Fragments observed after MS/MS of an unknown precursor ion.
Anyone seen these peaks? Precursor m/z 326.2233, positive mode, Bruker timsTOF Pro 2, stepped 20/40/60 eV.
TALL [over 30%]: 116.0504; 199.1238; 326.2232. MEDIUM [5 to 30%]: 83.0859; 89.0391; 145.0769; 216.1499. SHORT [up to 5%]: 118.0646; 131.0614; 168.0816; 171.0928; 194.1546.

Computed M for [M+H]+: 326.2233 - 1.0073 = 325.2160
With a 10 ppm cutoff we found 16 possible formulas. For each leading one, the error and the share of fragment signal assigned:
C20H27N3O +1.9 ppm, 99%
C10H25F2N9O +3.1 ppm, 54%
C10H28FN9S -3.7 ppm, 15%
C12H31N5O3S +3.9 ppm, 47%
C13H24FN9 +6.6 ppm, 62%
Note: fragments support C20H27N3O best. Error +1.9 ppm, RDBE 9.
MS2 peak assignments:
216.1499 C13H18N3+, loss of C7H10O
199.1238 C13H15N2+, loss of C7H13NO
171.0928 C11H11N2+, loss of C9H17NO
168.0816 C12H10N+, loss of C8H18N2O
145.0769 C9H9N2+, loss of C11H19NO
116.0504 C8H6N+, loss of C12H22N2O
89.0391 C7H5+, loss of C13H23N3O
83.0859 C6H11+, loss of C14H17N3O
Matched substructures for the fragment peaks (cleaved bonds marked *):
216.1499 *NC1CCN(Cc2ccccc2C#N)CC1
199.1238 *C1CCN(Cc2ccccc2C#N)CC1
116.0504 *Cc1ccccc1C#N
89.0391 *Cc1ccccc1*
Structure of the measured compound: N-{1-[(2-cyanophenyl)methyl]piperidin-4-yl}-2-cyclopentylacetamide, C20H27N3O, c1ccc(CN2CCC(NC(=O)CC3CCCC3)CC2)c(C#N)c1.
Heads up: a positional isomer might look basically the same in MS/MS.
